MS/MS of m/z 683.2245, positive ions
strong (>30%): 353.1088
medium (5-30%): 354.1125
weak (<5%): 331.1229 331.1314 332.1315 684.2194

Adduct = [2M+Na]+
Neutral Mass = 330.1180
Formula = C18H16F2N2O2
Instrument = Bruker timsTOF Pro 2
Collision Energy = 20 eV
Ccs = 244.2
